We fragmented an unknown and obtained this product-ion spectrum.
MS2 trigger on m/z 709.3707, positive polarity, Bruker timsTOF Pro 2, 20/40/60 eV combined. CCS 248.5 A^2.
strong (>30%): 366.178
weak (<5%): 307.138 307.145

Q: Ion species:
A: [2M+Na]+
Q: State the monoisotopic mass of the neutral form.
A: 343.1896
Q: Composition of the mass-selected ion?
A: C38H50N6NaO6+
Q: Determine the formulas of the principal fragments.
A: 366.178 C19H25N3NaO3+; 307.145 C19H19N2O2+
Q: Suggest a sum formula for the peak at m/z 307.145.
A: C19H19N2O2+
Q: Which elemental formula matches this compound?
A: C19H25N3O3
Q: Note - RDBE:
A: 9
Q: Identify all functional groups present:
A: amide, alcohol, benzene ring, indole, piperidine
Q: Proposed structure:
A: NC(=O)CC1(O)CCCN(C(=O)CCc2c[nH]c3c(C)cccc23)C1
